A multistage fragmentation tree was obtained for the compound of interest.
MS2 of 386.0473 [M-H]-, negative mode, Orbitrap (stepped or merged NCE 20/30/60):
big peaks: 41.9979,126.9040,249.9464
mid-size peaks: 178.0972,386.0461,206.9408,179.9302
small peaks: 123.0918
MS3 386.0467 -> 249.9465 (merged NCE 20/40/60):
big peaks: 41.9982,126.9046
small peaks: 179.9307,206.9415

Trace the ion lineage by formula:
C13H17IN5O- -(C8H12N2)-> C5H5IN3O-
1. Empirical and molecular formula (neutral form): C13H18IN5O
2. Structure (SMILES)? Ic1cnn(C)c1C(=O)NCc1cc(C(C)(C)C)n[nH]1
